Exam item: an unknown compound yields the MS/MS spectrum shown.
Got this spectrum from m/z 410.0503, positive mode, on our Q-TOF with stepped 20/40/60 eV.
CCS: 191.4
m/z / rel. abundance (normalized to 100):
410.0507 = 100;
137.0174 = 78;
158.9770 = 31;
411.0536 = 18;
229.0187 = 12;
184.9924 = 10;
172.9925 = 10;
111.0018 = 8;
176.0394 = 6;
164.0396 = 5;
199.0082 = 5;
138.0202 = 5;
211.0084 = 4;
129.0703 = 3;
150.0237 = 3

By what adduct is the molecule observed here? [M+H]+. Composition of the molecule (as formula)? C18H17Cl2N3O2S. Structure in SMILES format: O=C(NCc1cn2ccsc2n1)C1(c2ccc(Cl)cc2Cl)CCOCC1. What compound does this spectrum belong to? 4-(2,4-dichlorophenyl)-N-({imidazo[2,1-b][1,3]thiazol-6-yl}methyl)oxane-4-carboxamide.
